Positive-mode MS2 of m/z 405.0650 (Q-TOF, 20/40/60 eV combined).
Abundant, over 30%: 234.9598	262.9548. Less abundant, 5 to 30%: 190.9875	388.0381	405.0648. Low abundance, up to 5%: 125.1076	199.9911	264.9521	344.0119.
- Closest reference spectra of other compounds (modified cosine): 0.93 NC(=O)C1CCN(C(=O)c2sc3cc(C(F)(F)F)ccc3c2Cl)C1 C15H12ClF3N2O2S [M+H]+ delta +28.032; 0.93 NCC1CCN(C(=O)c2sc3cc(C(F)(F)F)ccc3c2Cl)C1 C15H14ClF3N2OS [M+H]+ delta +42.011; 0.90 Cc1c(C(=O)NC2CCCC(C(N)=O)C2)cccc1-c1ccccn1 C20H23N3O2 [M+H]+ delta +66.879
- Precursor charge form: [M+H]+
- What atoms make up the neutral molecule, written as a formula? C17H16ClF3N2O2S
- Main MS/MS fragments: 388.0381 C17H14ClF3NO2S+, 262.9548 C10H3ClF3OS+, 234.9598 C9H3ClF3S+
- Annotated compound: 2-{1-[3-chloro-6-(trifluoromethyl)-1-benzothiophene-2-carbonyl]piperidin-4-yl}acetamide
- Structure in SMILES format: NC(=O)CC1CCN(C(=O)c2sc3cc(C(F)(F)F)ccc3c2Cl)CC1
